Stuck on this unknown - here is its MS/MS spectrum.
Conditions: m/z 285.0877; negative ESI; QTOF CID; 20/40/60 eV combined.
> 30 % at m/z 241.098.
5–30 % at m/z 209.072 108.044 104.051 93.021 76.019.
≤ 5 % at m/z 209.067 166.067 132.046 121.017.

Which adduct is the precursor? [M-H]-
Uncharged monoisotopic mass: 286.0954
Formula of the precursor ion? C15H13N2O4-
What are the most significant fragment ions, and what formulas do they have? 241.098 C14H13N2O2-, 209.072 C13H9N2O-, 132.046 C8H6NO-, 121.017 C6H3NO2-, 108.044 C6H6NO-, 104.051 C7H6N-, 76.019 C5H2N-
How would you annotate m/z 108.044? C6H6NO-
What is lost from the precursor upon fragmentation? CO2 (carbon dioxide) to 241.098
Deduce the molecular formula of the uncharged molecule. C15H14N2O4
RDBE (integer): 10
Identify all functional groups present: carboxylic acid, amide, methoxy, benzene ring, pyridine
Identify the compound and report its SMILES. c1(C(NC(=O)c2ccc(OC)nc2)C(=O)O)ccccc1
